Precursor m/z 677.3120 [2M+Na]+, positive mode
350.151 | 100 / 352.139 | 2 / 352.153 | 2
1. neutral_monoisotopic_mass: 327.1617
2. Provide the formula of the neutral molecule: C15H25N3O3S
3. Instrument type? Bruker timsTOF Pro 2
4. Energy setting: 60 eV
5. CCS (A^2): 265.1
